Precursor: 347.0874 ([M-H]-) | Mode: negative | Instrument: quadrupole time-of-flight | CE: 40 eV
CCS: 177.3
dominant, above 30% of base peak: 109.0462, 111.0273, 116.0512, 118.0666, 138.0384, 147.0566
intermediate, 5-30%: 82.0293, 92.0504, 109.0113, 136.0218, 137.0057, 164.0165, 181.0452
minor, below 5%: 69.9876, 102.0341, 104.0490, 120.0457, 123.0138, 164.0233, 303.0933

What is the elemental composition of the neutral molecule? C17H17FN2O3S. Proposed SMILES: O=C1CCC(C(=O)O)C(c2cscn2)N1CCc1ccccc1F. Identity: 1-[2-(2-fluorophenyl)ethyl]-6-oxo-2-(1,3-thiazol-4-yl)piperidine-3-carboxylic acid.
